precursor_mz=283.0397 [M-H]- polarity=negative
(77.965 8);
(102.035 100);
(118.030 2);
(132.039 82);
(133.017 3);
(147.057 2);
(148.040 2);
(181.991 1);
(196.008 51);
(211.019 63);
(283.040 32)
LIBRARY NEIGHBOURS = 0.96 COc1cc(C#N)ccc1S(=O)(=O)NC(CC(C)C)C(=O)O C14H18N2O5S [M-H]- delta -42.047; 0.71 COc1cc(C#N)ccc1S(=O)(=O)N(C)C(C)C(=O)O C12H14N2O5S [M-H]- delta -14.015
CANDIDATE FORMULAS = C11H12N2O5S (+1.0 ppm), C19H8O3 (-1.3 ppm), C13H9N4O2P (+2.3 ppm), C8H11ClF2N4O3 (-6.3 ppm); 52 CHNOPSFCl formulas within 10 ppm
FORMULA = C11H12N2O5S
NAME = (2S)-2-(4-cyano-2-methoxybenzenesulfonamido)propanoic acid
SMILES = COc1cc(C#N)ccc1S(=O)(=O)NC(C)C(=O)O
INSTRUMENT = Bruker timsTOF Pro 2
COLLISION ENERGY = 20/40/60 eV combined
CCS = 158.5
